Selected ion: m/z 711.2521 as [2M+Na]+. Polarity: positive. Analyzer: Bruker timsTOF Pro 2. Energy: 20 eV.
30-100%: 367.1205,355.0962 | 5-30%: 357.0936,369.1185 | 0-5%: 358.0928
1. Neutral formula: C17H20N4O2S
